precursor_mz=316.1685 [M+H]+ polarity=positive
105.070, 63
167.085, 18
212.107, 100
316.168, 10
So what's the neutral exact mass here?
315.1623
Formulas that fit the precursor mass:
C12H27FNO5P (+0.4 ppm), C11H23F2N3O5 (+2.1 ppm), C12H19F2N7O (-2.2 ppm), C22H21NO (-3.5 ppm); 16 CHNOPSFCl formulas within 5 ppm
Best-fit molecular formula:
C22H21NO
What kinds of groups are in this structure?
amide; benzene ring
Connectivity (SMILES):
CC(NC(=O)Cc1ccc(-c2ccccc2)cc1)c1ccccc1
Instrument:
Orbitrap ID-X
Which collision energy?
20% (normalized)
